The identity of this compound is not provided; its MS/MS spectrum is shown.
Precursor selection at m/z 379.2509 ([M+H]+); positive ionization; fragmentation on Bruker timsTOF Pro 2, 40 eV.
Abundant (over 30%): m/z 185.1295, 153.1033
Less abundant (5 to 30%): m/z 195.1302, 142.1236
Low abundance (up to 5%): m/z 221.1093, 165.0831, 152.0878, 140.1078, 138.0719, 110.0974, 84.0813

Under [M+H]+, neutral M equals 379.2509 - 1.0073 = 378.2436 Da.
31 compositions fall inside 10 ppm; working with C20H31FN4O2 (+1.4 ppm; RDBE 7).
Product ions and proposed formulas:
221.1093 C12H14FN2O+, loss of C8H18N2O
195.1302 C11H16FN2+, loss of C9H16N2O2
185.1295 C9H17N2O2+, loss of C11H15FN2
152.0878 C9H11FN+, loss of C11H21N3O2
142.1236 C8H16NO+, loss of C12H16FN3O
110.0974 C7H12N+, loss of C13H20FN3O2
Here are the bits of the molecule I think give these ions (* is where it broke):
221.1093 *C(=O)N1CCN(c2ccccc2F)CC1C
195.1302 *N1CCN(c2ccccc2F)CC1C
185.1295 *C(=O)NC1CCN(CCOC)CC1
142.1236 *C1CCN(CCOC)CC1
Formula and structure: C20H31FN4O2; COCCN1CCC(NC(=O)N2CCN(c3ccccc3F)CC2C)CC1
